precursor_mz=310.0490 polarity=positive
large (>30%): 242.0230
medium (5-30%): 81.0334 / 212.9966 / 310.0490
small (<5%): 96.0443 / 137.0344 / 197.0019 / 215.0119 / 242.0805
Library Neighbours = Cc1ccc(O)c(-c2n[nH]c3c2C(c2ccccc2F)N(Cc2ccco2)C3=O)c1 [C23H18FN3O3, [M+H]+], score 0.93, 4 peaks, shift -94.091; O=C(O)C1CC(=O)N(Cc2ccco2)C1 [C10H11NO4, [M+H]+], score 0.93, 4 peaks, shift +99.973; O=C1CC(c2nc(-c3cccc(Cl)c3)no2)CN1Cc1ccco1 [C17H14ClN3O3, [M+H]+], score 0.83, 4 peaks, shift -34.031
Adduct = [M+H]+
Formula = C12H11N3O5S
Smiles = Cc1nnc(-c2ccc(S(=O)(=O)NCc3ccco3)o2)o1
Name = N-[(FURAN-2-YL)METHYL]-5-(5-METHYL-1,3,4-OXADIAZOL-2-YL)FURAN-2-SULFONAMIDE
Instrument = Orbitrap ID-X
Collision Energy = NCE 15
